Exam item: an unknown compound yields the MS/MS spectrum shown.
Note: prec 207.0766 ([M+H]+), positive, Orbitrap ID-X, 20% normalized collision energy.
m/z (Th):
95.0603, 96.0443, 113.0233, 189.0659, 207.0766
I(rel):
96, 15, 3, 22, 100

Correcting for [M+H]+, the parent compound comes out at 207.0766 - 1.0073 = 206.0693 Da.
Candidates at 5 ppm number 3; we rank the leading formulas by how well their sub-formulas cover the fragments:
C10H10N2O3 +0.9 ppm, 100%
C7H11FN2O4 -4.7 ppm, 84%
C8H12F2N2S +1.9 ppm, 73%
Most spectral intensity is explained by C10H10N2O3; it sits at +0.9 ppm with RDBE 7.
Reading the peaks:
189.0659 C10H9N2O2+, loss of water (H2O)
113.0233 C5H5O3+, loss of C5H6N2
96.0443 C5H6NO+, loss of C5H5NO2
95.0603 C5H7N2+, loss of C5H4O3
Annotated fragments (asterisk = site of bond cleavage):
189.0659 *C(=O)C1CC1C(=O)Nc1ccncc1
113.0233 *C(=O)C1CC1C(=O)O
95.0603 *Nc1ccncc1
Identity: rac-(1r,2s)-2-[(pyridin-4-yl)carbamoyl]cyclopropane-1-carboxylic acid, C10H10N2O3, structure O=C(O)C1CC1C(=O)Nc1ccncc1.
